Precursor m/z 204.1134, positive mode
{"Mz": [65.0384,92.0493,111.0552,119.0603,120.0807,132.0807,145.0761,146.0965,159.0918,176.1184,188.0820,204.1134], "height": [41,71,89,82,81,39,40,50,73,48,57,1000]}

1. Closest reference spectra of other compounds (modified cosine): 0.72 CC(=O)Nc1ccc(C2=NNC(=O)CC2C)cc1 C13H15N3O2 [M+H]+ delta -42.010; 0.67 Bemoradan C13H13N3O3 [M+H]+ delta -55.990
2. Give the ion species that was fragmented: [M+H]+
3. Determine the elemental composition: C11H13N3O
4. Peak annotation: 188.0820 C10H10N3O+, 176.1184 C10H14N3+, 159.0918 C10H11N2+, 146.0965 C10H12N+, 145.0761 C9H9N2+, 119.0603 C7H7N2+, 111.0552 C5H7N2O+, 92.0493 C6H6N+
5. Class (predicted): Benzenoids > Benzene and substituted derivatives > Aniline and substituted anilines
6. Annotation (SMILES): CC1CC(=O)NN=C1c1ccc(N)cc1
7. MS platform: Orbitrap ID-X
8. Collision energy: NCE 20/45/60 merged
